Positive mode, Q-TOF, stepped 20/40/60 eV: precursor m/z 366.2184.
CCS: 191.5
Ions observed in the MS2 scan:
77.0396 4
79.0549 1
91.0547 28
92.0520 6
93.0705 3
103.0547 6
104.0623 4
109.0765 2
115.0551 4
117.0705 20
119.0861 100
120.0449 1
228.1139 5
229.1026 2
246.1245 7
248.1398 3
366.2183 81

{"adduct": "[M+H]+", "neutral_mass": "365.2103", "precursor_ion": "C22H28N3O2+", "fragments": "246.1245 C13H16N3O2+; 119.0861 C9H11+; 117.0705 C9H9+; 103.0547 C8H7+; 91.0547 C7H7+", "diagnostic_ions": "91.0547 = benzyl/tropylium, 77.0396 = phenyl", "formula": "C22H27N3O2", "rdbe": "11", "groups": "amide, tertiary amine, benzene ring, pyridine, morpholine, pyrrolidine", "smiles": "CCc1ccccc1CN1CC2OCCN(C(=O)c3ncccc3C)C2C1", "name": "rac-2-[(4aR,7aS)-6-[(2-ethylphenyl)methyl]-octahydropyrrolo[3,4-b][1,4]oxazine-4-carbonyl]-3-methylpyridine"}
